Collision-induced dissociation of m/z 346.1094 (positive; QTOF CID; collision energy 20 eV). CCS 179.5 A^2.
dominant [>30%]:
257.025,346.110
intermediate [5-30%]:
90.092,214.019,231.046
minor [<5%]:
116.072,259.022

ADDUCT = [M+H]+
FORMULA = C15H21Cl2N3O2
FRAGMENTS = 257.025 C11H11Cl2N2O+; 231.046 C10H13Cl2N2+; 214.019 C10H10Cl2N+; 116.072 C5H10NO2+; 90.092 C4H12NO+
SMILES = O=C(NC1CCN(c2ccc(Cl)cc2Cl)C1)N(C)C(C)CO
NAME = 1-[1-(2,4-dichlorophenyl)pyrrolidin-3-yl]-3-[(2S)-1-hydroxypropan-2-yl]-3-methylurea
